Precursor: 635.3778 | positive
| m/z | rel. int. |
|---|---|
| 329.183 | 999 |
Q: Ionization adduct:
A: [2M+Na]+
Q: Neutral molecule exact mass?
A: 306.1943
Q: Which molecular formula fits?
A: C17H26N2O3
Q: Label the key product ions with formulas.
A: 329.183 C17H26N2NaO3+
Q: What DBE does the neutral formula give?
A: 6
Q: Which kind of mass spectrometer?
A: Bruker timsTOF Pro 2
Q: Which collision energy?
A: 60 eV
Q: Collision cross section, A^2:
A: 263.1
